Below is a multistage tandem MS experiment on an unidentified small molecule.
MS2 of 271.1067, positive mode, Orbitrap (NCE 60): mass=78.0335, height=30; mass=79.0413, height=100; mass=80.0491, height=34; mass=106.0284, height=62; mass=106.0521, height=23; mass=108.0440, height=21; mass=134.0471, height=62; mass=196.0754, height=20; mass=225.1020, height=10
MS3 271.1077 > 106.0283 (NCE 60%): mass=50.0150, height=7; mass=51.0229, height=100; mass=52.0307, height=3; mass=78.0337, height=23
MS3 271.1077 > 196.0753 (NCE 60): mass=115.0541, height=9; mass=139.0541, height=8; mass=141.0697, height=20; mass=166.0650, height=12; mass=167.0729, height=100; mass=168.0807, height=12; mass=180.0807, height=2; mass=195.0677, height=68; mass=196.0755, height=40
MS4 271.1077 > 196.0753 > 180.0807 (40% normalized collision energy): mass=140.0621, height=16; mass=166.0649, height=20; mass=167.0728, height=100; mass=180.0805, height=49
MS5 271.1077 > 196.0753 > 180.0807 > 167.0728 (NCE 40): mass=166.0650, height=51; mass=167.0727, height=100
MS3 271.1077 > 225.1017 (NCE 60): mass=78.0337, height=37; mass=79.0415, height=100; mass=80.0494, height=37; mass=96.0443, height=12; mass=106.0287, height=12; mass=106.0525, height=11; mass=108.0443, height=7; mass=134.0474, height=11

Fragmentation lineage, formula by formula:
C15H15N2O3+ -(C9H11NO2)-> C6H4NO+
C15H15N2O3+ -(CH2O2)-> C14H13N2O+
- Adduct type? [M+H]+
- From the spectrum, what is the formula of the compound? C15H14N2O3
- Annotated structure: O=C(NC(Cc1ccccc1)C(=O)O)c1cccnc1
